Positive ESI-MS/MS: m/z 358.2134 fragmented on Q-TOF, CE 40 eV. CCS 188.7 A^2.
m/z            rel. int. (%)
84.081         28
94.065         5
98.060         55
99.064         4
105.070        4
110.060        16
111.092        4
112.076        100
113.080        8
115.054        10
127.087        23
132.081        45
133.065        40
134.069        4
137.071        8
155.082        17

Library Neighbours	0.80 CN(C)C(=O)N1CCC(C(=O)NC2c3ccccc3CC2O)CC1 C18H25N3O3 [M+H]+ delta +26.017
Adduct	[M+H]+
Candidate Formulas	C13H33ClN5O2P (+0.2 ppm), C20H27N3O3 (+2.5 ppm), C19H32ClNO3 (-2.7 ppm), C16H23N9O (+10.0 ppm); 41 CHNOPSFCl formulas within 10 ppm
Formula	C20H27N3O3
Precursor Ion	C20H28N3O3+
Diagnostic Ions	84.081 = tetrahydropyridinium (piperidine type)
Smiles	O=C(NC1c2ccccc2CC1O)C1CCN(C(=O)N2CCCC2)CC1
Name	N-(2-hydroxy-2,3-dihydro-1H-inden-1-yl)-1-(pyrrolidine-1-carbonyl)piperidine-4-carboxamide
